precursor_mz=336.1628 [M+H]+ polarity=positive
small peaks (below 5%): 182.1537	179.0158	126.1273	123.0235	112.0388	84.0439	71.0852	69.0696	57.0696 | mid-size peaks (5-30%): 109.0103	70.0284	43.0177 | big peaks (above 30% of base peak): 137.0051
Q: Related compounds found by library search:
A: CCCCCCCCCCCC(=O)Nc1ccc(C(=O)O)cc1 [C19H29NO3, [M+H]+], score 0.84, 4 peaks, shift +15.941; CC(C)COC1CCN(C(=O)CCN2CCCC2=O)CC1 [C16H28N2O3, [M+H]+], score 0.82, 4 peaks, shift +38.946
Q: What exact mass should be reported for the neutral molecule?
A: 335.1555
Q: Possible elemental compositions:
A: C18H25NO3S (0.0 ppm), C8H23F2N7O3S (+1.2 ppm), C15H26FNO4S (-3.4 ppm); 18 CHNOPSFCl formulas within 5 ppm
Q: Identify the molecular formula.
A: C18H25NO3S
Q: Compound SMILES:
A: CCCCC(CC)CN1C(=O)C(O)=C(C(C)=O)C1c1cccs1
Q: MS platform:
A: Orbitrap ID-X
Q: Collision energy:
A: NCE 60
